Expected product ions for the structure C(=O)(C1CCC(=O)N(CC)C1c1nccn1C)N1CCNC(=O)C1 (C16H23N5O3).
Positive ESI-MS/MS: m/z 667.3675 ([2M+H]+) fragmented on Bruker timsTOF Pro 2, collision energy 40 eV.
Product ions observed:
large [>30%]: 334.187
small [<5%]: 83.060 / 138.103 / 234.125
Ion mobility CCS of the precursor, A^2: 242.6
